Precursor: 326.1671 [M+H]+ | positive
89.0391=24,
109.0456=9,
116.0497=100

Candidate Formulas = C21H24ClN (+0.3 ppm), C19H20FN3O (+2.4 ppm), C11H27N5O2S2 (-2.4 ppm), C16H24FN3OS (-8.0 ppm), C12H25FN3O4P (+9.7 ppm); 30 CHNOPSFCl formulas within 10 ppm
Formula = C19H20FN3O
Smiles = CCN(CC(=O)NCc1ccc(F)cc1)Cc1cccc(C#N)c1
Instrument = Bruker timsTOF Pro 2
Collision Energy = 60 eV
Ccs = 180.5
